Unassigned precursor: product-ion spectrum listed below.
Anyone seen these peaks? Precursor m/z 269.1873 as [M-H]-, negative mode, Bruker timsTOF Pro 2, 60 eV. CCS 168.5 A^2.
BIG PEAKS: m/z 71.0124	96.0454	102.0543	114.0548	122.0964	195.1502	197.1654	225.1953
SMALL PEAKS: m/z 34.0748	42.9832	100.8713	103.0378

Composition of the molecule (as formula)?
C14H26N2O3
What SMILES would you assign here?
CC1CCCC(NC(=O)CN(C)C(C)C(=O)O)C1C
